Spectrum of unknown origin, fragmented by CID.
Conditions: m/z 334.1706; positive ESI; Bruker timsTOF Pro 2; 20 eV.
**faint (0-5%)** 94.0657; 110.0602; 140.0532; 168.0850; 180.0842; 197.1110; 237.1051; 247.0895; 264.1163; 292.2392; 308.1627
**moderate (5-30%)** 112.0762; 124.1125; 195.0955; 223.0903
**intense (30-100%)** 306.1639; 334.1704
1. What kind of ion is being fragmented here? [M+H]+
2. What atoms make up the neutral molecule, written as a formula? C16H23N5OS
3. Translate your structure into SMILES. Cc1nc(C2CCCN(C(=O)c3cn(C(C)C)nn3)C2)sc1C
4. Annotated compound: 3-(4,5-dimethyl-1,3-thiazol-2-yl)-1-[1-(propan-2-yl)-1H-1,2,3-triazole-4-carbonyl]piperidine
